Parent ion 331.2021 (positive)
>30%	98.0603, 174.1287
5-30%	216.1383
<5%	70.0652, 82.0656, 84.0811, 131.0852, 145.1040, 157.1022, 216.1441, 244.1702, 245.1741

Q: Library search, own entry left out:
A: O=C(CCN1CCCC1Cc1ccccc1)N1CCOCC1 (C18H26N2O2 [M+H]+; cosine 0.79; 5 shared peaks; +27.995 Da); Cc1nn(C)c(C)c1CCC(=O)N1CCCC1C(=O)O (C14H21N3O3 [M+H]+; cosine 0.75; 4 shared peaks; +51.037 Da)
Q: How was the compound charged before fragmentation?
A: [M+H]+
Q: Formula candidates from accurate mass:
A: C19H26N2O3 (+1.5 ppm), C16H27FN2O4 (-2.0 ppm), C17H28F2N2S (+2.1 ppm), C14H27ClN6O (+4.0 ppm), C12H23FN8O2 (+6.1 ppm); 25 CHNOPSFCl formulas within 10 ppm
Q: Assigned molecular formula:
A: C19H26N2O3
Q: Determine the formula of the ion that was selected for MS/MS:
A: C19H27N2O3+
Q: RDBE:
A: 8
Q: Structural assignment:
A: O=C1CCCC(CC(=O)N2CCC(c3ccccc3CO)CC2)N1
Q: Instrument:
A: Bruker timsTOF Pro 2
Q: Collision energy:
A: 40 eV
Q: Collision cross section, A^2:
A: 176.5
